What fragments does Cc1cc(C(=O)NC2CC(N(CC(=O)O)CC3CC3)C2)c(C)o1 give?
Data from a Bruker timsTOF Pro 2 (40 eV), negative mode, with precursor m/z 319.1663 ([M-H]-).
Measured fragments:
95.049=3% (C6H7O-)
122.062=3% (C7H8NO-)
128.072=100% (C6H10NO2-)
138.056=27% (C7H8NO2-)
149.049=7% (C8H7NO2-)
154.088=9% (C8H12NO2-)
164.072=9% (C9H10NO2-)
180.104=2% (C10H14NO2-)
190.087=3% (C11H12NO2-)
CCS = 181.4
